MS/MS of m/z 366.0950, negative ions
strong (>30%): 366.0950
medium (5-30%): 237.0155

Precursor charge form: [M-H]-
Give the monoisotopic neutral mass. 367.1024
What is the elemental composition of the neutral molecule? C16H21N3O3S2
Elemental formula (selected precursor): C16H20N3O3S2-
Note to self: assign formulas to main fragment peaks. 237.0155 C10H9N2OS2-
Determine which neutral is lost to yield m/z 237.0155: C6H11NO2
Molecular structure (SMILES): O=C(CCCSc1nc2sc3c(c2c(=O)[nH]1)CCCC3)NCCO
Instrument: Orbitrap ID-X
CE: 20% (normalized)
